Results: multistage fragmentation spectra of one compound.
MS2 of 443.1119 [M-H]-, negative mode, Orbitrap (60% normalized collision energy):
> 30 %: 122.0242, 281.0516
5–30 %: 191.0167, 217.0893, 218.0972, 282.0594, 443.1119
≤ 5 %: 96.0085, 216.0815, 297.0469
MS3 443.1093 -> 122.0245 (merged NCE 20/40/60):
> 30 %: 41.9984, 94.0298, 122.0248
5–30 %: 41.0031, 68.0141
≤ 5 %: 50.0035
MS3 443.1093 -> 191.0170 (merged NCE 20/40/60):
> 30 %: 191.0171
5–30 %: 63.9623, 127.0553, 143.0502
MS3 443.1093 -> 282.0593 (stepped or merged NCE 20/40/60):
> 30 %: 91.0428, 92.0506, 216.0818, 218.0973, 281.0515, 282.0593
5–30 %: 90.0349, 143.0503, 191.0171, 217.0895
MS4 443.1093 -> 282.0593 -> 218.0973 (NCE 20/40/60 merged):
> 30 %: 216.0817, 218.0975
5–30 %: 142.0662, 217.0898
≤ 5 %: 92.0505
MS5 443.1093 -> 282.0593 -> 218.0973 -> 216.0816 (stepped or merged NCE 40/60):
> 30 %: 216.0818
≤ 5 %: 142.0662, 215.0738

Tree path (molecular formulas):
C22H23N2O4S2- -(C12H16N2O2S)-> C10H7O2S-
C22H23N2O4S2- -(C6H11NO2S)-> C16H12NO2S-
Q: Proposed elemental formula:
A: C22H24N2O4S2
Q: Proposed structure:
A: c1cccc2cc(S(=O)(=O)Nc3ccc(S(=O)(=O)NC4CCCCC4)cc3)ccc12
